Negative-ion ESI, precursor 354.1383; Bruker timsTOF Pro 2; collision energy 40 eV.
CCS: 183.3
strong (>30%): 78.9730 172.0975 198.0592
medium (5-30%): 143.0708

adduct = [M-H]-
formula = C17H25NO5S
smiles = Cc1ccc(CS(=O)(=O)NCC(C(=O)O)C2CCOCC2)cc1C
name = 3-[(3,4-dimethylphenyl)methanesulfonamido]-2-(oxan-4-yl)propanoic acid
